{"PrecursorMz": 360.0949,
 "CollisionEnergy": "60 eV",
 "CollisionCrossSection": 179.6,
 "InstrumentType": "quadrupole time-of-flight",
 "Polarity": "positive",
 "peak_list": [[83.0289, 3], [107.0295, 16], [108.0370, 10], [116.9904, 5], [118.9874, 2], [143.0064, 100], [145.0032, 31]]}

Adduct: [M+H]+
Formula: C15H19ClFN3O2S
Smiles: C(C)N(C)S(=O)(=O)c1c(C)nn(Cc2ccc(Cl)cc2F)c1C
Name: 1-[(4-chloro-2-fluorophenyl)methyl]-N-ethyl-N,3,5-trimethyl-1H-pyrazole-4-sulfonamide
